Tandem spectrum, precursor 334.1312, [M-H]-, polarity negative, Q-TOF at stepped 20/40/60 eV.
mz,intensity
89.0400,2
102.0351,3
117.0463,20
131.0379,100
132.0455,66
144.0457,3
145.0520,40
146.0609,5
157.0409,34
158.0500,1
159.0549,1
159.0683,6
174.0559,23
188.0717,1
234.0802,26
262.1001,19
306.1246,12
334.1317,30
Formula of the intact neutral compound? C18H17N5O2
Which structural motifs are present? alcohol; benzene ring; indole
In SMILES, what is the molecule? OC(COc1cccc2[nH]ccc12)Cn1nnc(-c2ccccc2)n1
Record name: 1-(1H-indol-4-yloxy)-3-(5-phenyl-2H-1,2,3,4-tetrazol-2-yl)propan-2-ol
